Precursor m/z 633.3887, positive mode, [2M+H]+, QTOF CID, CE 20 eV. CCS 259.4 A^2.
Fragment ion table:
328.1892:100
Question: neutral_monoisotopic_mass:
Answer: 316.1899
Question: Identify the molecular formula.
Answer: C17H24N4O2
